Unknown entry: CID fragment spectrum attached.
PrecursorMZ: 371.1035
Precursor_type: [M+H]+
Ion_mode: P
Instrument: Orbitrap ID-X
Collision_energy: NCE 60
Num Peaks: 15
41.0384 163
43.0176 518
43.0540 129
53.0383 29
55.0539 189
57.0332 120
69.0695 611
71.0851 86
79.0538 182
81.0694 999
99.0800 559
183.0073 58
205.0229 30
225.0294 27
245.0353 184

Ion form [M+H]+; neutral M computed as 371.1035 - 1.0073 = 370.0962.
68 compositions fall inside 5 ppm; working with C17H17F3N2O2S (-0.2 ppm; RDBE 9).
My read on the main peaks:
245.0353 C10H8F3N2S+, loss of C7H10O2
99.0800 C6H11O+, loss of C11H7F3N2OS
81.0694 C6H9+, loss of C11H9F3N2O2S
79.0538 C6H7+, loss of C11H11F3N2O2S
69.0695 C5H9+, loss of C12H9F3N2O2S
55.0539 C4H7+, loss of C13H11F3N2O2S
43.0176 C2H3O+, loss of C15H15F3N2OS
This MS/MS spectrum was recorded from CC1(C(=O)Nc2nc(-c3cccc(C(F)(F)F)c3)cs2)CCOCC1, which has the formula C17H17F3N2O2S.
